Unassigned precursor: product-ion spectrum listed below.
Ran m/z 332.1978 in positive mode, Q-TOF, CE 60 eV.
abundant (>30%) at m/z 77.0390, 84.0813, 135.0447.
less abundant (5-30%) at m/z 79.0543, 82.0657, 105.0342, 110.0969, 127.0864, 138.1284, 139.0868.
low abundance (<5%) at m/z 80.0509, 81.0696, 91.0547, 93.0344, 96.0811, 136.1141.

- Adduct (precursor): [M+H]+
- What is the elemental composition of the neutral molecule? C18H25N3O3
- Groups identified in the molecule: tertiary amine; urea; benzene ring; piperidine
- Enter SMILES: c12cccc(CNC(=O)NC3CCN(CC4CC4)CC3)c1OCO2
